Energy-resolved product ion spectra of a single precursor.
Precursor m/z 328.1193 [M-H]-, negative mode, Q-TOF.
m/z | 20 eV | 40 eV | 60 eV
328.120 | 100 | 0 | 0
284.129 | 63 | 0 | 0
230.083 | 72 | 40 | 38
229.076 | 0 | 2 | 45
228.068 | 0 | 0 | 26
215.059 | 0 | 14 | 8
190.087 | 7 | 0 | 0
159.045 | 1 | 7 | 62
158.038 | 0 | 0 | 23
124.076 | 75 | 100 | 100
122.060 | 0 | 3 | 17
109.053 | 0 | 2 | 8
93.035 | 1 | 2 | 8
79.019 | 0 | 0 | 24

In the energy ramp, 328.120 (C18H18NO5-) starts as the base peak and 124.076 (C7H10NO-) ends as it.
Fragments: 284.129 C17H18NO3-; 159.045 C10H7O2-; 158.038 C10H6O2-; 124.076 C7H10NO-; 122.060 C7H8NO-; 79.019 C5H3O-
Formula: C18H19NO5
Smiles: C(C(=O)N(C)Cc1cc(C(=O)O)c(C)o1)c1ccc2c(c1)CCO2
